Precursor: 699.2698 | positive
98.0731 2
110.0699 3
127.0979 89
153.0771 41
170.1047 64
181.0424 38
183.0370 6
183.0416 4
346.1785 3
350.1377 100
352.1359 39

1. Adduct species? [2M+H]+
2. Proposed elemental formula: C16H20ClN5O2
3. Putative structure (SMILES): CCn1cnnc1CNC(=O)NC1CCCOc2cc(Cl)ccc21
4. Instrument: Bruker timsTOF Pro 2
5. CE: 20/40/60 eV combined
6. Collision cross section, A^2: 246.2
